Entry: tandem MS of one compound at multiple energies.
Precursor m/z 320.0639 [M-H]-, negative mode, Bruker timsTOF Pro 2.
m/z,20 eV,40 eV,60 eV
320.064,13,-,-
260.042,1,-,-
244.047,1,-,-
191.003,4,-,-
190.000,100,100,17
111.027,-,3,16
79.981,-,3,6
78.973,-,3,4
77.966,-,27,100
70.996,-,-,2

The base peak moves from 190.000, C6H8NO2S2-, at the lowest energy to 77.966, NO2S-, at the highest.
- Base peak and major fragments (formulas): 190.000 C6H8NO2S2-; 111.027 C6H7S-; 77.966 NO2S-
- What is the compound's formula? C12H19NO5S2
- Predicted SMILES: COCC(C)(CC(=O)O)NS(=O)(=O)c1sc(C)cc1C
